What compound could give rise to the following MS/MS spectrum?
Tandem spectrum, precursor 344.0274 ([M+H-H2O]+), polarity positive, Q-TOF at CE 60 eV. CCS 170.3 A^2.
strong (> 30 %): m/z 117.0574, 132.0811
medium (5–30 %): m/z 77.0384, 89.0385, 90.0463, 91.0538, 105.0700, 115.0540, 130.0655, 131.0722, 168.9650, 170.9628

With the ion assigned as [M+H-H2O]+, the free molecule has mass 344.0274 + 17.0033 = 361.0307.
Allowing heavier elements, C17H16BrNO3 fits at -1.8 ppm (RDBE 10).
Explained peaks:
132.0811 C9H10N+, loss of C8H5BrO2
131.0722 C9H9N+, loss of C8H6BrO2
130.0655 C9H8N+, loss of C8H7BrO2
117.0574 C8H7N+, loss of C9H8BrO2
105.0700 C8H9+, loss of C9H6BrNO2
91.0538 C7H7+, loss of C10H8BrNO2; benzyl/tropylium
90.0463 C7H6+, loss of C10H9BrNO2
Interpreted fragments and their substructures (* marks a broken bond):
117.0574 *N1CCc2ccccc21
105.0700 *CCc1ccccc1*
91.0538 *Cc1ccccc1*
90.0463 *Cc1ccccc1*
Answer: 2-[4-bromo-2-(hydroxymethyl)phenoxy]-1-(2,3-dihydro-1H-indol-1-yl)ethan-1-one; C17H16BrNO3; O=C(COc1ccc(Br)cc1CO)N1CCc2ccccc21
